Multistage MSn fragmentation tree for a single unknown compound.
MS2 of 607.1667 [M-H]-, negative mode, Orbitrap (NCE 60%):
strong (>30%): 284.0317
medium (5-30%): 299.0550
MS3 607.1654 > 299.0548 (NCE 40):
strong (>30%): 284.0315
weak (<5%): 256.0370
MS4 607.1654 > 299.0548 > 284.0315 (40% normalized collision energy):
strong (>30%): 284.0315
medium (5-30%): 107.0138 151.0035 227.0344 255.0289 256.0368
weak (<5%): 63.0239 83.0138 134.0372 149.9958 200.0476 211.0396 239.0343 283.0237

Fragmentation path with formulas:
C28H31O15- -(C12H20O9)-> C16H11O6- -(CH3)-> C15H8O6-
{"formula": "C28H32O15", "class": "Flavonoid glycosides", "smiles": "O=c1cc(-c2ccc(OC)c(O)c2)oc2cc(OC3OC(COC4OC(C)C(O)C(O)C4O)C(O)C(O)C3O)cc(O)c12", "name": "diosmin", "reported_from": "Citrus reticulata, Citrus deliciosa and others"}
